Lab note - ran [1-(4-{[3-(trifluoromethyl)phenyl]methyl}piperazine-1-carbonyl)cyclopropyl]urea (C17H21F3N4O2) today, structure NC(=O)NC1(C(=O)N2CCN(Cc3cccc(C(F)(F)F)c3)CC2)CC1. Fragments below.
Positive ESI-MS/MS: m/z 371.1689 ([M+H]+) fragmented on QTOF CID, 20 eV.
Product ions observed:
Peak: 245.1268 / 999 [C12H16F3N2+]
Peak: 371.1699 / 348 [C17H22F3N4O2+]
Peak: 310.1532 / 110 [C16H19F3N3+]
Peak: 328.1637 / 96 [C16H21F3N3O+]
Peak: 127.0507 / 92 [C5H7N2O2+]
Peak: 354.1433 / 63 [C17H19F3N3O2+]
